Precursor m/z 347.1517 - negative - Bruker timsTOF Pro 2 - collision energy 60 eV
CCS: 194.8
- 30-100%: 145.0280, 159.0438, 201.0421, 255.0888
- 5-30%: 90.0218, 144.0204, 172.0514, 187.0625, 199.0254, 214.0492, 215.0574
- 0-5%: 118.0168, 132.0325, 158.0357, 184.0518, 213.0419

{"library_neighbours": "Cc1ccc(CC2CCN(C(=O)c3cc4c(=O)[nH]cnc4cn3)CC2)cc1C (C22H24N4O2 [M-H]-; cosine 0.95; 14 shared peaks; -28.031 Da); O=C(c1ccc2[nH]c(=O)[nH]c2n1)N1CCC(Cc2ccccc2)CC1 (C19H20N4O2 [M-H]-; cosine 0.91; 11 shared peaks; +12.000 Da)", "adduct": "[M-H]-", "formula": "C20H20N4O2", "smiles": "O=c1[nH]cnc2cnc(C(=O)N3CCC(Cc4ccccc4)CC3)cc12"}
